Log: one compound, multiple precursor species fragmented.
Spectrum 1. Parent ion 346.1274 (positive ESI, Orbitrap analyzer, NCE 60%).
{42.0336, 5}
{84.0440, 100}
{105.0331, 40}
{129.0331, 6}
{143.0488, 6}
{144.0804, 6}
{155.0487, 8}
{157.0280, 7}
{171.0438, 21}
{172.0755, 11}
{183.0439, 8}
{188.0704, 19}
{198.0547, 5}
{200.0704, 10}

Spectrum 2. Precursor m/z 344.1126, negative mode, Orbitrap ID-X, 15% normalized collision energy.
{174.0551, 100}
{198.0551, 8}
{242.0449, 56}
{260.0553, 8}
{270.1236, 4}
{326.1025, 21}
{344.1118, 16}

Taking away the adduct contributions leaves 345.1201 from 346.1274 as [M+H]+; 345.1199 from 344.1126 as [M-H]-.
Formula: C18H19NO6
Fragments: from the [M+H]+ precursor, 188.0704 C11H10NO2+, 172.0755 C11H10NO+, 171.0438 C11H7O2+, 105.0331 C7H5O+, 84.0440 C4H6NO+
Smiles: CC1=C(C(=O)OCC2CCCO2)C2(O)C(=O)c3ccccc3C2(O)N1
